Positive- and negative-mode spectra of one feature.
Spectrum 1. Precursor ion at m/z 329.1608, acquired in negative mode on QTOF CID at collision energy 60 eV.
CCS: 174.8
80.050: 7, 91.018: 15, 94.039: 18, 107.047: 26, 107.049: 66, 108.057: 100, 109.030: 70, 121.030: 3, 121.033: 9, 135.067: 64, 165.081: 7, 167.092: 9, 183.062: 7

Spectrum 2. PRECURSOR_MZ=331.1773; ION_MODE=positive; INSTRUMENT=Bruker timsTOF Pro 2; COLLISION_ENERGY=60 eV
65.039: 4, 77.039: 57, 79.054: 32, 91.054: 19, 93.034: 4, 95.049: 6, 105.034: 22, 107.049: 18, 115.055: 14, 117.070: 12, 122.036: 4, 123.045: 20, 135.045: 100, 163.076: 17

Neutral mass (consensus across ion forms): 330.1681 from 329.1608 as [M-H]-, 330.1700 from 331.1773 as [M+H]+
formula: C17H22N4O3
fragments: from the [M+H]+ precursor, 135.045 C8H7O2+, 123.045 C7H7O2+, 105.034 C7H5O+, 79.054 C6H7+, 77.039 C6H5+
smiles: COC1CN(Cc2cccc3c2OCCCO3)CC1c1c[nH]nn1
name: 4-[(3S,4S)-1-[(3,4-dihydro-2H-1,5-benzodioxepin-6-yl)methyl]-4-methoxypyrrolidin-3-yl]-1H-1,2,3-triazole
